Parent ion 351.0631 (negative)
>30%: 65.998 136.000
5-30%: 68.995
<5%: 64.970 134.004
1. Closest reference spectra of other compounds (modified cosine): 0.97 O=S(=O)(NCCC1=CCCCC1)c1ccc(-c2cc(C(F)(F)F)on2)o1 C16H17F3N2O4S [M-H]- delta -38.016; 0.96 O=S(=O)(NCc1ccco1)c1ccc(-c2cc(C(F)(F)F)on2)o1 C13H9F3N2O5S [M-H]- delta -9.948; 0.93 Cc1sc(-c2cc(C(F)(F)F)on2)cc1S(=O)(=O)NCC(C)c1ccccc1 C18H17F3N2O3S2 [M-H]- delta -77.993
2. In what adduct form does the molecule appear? [M-H]-
3. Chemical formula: C13H15F3N2O4S
4. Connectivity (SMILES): CC(C)CCNS(=O)(=O)c1ccc(-c2cc(C(F)(F)F)on2)o1
5. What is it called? N-(3-METHYLBUTYL)-5-[5-(TRIFLUOROMETHYL)-1,2-OXAZOL-3-YL]FURAN-2-SULFONAMIDE
6. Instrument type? Orbitrap ID-X
7. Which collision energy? 60% (normalized)
